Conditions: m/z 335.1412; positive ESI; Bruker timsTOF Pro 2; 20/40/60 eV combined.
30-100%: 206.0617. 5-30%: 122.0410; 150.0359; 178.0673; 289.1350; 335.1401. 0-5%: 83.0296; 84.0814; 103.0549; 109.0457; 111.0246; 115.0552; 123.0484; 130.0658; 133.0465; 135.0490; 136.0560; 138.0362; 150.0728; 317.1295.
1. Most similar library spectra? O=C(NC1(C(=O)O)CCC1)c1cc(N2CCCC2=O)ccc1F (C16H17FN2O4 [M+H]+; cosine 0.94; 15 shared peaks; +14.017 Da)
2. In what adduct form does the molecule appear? [M+H]+
3. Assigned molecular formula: C17H19FN2O4
4. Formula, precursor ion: C17H20FN2O4+
5. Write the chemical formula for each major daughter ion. 289.1350 C16H18FN2O2+; 206.0617 C11H9FNO2+; 178.0673 C10H9FNO+; 150.0359 C8H5FNO+; 122.0410 C7H5FN+
6. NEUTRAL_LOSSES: CH2O2 (formic acid (or H2O + CO)) to 289.1350
7. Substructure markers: 109.0457 = fluorobenzyl; 84.0814 = tetrahydropyridinium (piperidine type)
8. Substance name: 1-[2-fluoro-5-(2-oxopyrrolidin-1-yl)benzoyl]piperidine-2-carboxylic acid
9. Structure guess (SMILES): C1CCCC(C(=O)O)N1C(=O)c1cc(N2CCCC2=O)ccc1F
